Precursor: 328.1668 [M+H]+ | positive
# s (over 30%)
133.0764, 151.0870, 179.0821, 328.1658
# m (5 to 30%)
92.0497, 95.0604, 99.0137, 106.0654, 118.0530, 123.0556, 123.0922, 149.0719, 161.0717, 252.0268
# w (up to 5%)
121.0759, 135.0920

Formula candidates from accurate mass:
C18H21N3O3 (+3.8 ppm), C13H27FNO5P (-4.8 ppm), C13H21F4N3O2 (+7.7 ppm), C18H24ClF2N (+9.1 ppm); 35 CHNOPSFCl formulas within 10 ppm
What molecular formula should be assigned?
C18H21N3O3
Annotated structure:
COc1ccc2c(c1)CCN2C(=O)c1cn(C)nc1C1CCOC1
Instrument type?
Bruker timsTOF Pro 2
Collision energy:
stepped 20/40/60 eV
Collision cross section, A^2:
177.3
